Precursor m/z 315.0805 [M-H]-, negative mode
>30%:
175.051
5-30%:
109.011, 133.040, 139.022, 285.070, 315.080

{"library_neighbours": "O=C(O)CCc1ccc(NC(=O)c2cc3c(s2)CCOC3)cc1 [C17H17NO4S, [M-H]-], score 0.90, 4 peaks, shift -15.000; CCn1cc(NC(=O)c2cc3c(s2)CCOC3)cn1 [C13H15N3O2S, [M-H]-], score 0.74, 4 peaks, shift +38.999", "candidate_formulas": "C16H16N2O3S (-1.2 ppm), C24H12O (-3.3 ppm), C16H19ClF2S (+4.3 ppm); 35 CHNOPSFCl formulas within 5 ppm", "formula": "C16H16N2O3S", "precursor_ion": "C16H15N2O3S-", "smiles": "CC(=O)Nc1cccc(NC(=O)c2cc3c(s2)CCOC3)c1", "name": "N-(3-acetamidophenyl)-4H,6H,7H-thieno[3,2-c]pyran-2-carboxamide", "instrument": "Orbitrap ID-X", "collision_energy": "30% (normalized)"}
